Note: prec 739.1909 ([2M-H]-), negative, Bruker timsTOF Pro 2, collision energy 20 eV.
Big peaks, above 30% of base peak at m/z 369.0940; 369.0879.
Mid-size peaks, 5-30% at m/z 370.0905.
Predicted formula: C19H18N2O4S.
